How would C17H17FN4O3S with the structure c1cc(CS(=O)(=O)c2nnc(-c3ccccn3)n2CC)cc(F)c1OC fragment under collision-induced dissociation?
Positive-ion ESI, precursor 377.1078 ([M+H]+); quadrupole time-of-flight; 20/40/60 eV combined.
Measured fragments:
• {313.148, 1000}
• {139.056, 901} "C8H8FO+"
• {285.116, 397} "C15H17N4S+"
• {131.061, 249}
• {105.043, 186}
• {282.129, 172}
• {270.092, 142}
• {281.121, 105}
• {241.083, 77}
• {254.097, 60}
• {269.086, 54}
